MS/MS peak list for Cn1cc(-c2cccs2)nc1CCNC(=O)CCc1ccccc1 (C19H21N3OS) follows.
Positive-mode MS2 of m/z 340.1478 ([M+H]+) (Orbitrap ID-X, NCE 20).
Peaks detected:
#peak_mz;Abund;annotation
340.147;999;C19H22N3OS+
191.064;241;C10H11N2S+
208.090;92;C10H14N3S+
322.137;27;C19H20N3S+
